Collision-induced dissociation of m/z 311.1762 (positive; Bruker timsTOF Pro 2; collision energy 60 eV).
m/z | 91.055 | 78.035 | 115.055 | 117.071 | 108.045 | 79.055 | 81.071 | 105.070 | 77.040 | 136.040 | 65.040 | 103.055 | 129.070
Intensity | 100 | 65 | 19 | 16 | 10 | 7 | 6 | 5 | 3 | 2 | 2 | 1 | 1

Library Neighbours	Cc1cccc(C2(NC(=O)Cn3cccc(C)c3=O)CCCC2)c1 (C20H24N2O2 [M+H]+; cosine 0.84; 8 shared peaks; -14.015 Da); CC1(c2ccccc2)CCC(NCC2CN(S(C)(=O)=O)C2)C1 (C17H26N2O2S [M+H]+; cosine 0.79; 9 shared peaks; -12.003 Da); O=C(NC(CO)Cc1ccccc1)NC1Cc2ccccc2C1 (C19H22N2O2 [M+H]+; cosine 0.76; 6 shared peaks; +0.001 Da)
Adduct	[M+H]+
Formula	C19H22N2O2
Precursor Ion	C19H23N2O2+
Diagnostic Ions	77.040 = phenyl
Rdbe	10
Smiles	COc1cccnc1C(=O)NC(C)C1(c2ccccc2)CCC1
